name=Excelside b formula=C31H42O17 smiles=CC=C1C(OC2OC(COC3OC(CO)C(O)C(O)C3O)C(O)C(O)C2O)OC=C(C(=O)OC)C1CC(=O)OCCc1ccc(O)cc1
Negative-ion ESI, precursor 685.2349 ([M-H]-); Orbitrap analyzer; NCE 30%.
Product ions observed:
291.0859:100[C15H15O6-] 101.0241:66[C4H5O3-] 259.0962:36[C15H15O4-] 127.0398:14[C6H7O3-] 89.0240:11[C3H5O3-] 179.0556:10[C6H11O6-]
